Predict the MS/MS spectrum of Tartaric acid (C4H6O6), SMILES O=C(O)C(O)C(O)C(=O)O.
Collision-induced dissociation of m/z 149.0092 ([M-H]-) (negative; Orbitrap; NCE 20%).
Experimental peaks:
data = [
    (149.008,1.00,"C4H5O6-"),
    (87.008,0.85,"C3H3O3-"),
    (72.993,0.38,"C2HO3-"),
    (59.013,0.26,"C2H3O2-"),
    (103.003,0.13,"C3H3O4-"),
    (43.018,0.08,"C2H3O-"),
    (105.019,0.07,"C3H5O4-"),
    (75.008,0.05,"C2H3O3-"),
    (130.998,0.03,"C4H3O5-"),
    (44.998,0.03,"CHO2-"),
    (41.003,0.02,"C2HO-")
]
